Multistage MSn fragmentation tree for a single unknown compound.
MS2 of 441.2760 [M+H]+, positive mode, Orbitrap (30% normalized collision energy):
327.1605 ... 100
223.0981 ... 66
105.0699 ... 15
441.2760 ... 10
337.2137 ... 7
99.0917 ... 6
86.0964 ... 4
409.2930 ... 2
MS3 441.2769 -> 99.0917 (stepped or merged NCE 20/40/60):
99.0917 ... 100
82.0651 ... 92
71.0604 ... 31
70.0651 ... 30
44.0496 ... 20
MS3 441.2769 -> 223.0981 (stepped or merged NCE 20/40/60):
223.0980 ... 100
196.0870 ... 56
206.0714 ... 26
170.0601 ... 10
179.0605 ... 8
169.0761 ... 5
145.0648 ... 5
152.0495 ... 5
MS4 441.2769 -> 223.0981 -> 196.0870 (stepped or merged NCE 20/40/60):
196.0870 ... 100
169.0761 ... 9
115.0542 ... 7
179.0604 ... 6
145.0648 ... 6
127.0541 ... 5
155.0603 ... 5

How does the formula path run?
C27H33N6+ -(C22H22N4)-> C5H11N2+
C27H33N6+ -(C14H22N2)-> C13H11N4+ -(CHN)-> C12H10N3+
Q: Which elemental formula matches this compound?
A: C27H32N6
Q: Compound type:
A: Pyrroles / Substituted pyrroles
Q: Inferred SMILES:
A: CCN1CCN(Cc2ccc(-c3cc4c(NC(C)c5ccccc5)ncnc4[nH]3)cc2)CC1
Q: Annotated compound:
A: 6-[4-[(4-ethylpiperazin-1-yl)methyl]phenyl]-N-[(1R)-1-phenylethyl]-1,7-dihydropyrrolo[2,3-d]pyrimidin-4-imine
